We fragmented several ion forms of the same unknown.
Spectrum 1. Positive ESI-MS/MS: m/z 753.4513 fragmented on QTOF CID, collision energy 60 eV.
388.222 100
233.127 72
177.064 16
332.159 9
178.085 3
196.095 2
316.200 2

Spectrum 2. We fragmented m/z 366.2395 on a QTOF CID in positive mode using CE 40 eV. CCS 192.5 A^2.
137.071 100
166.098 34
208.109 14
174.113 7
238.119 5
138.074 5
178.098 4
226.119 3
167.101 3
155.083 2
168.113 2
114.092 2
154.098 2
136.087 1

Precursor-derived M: 365.2310 from 753.4513 as [2M+Na]+, 365.2322 from 366.2395 as [M+H]+.
Formula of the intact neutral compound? C19H31N3O4
Exercise: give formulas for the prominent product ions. from the [M+H]+ precursor, 238.119 C11H16N3O3+, 208.109 C10H14N3O2+, 178.098 C9H12N3O+, 174.113 C8H16NO3+, 137.071 C7H9N2O+
Output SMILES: CC(C)c1cc(C(=O)N(CCC(=O)O)C2CCOCC2)nn1C(C)(C)C
